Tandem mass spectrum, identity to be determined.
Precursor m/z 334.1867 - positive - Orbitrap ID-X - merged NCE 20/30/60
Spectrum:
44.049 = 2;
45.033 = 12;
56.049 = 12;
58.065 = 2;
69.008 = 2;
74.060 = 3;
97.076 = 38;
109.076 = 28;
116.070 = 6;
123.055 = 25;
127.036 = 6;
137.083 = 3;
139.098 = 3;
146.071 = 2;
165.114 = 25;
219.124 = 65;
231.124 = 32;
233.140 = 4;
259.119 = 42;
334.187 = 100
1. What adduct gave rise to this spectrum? [M+H]+
2. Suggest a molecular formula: C16H23N5O3
3. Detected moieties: amide; methoxy; pyrazole; pyrimidine
4. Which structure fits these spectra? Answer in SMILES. CCc1cc(=O)n(CC(=O)NCCOC)c(-n2nc(C)cc2C)n1
5. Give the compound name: 2-(2-(3,5-dimethyl-1H-pyrazol-1-yl)-4-ethyl-6-oxopyrimidin-1(6H)-yl)-N-(2-methoxyethyl)acetamide
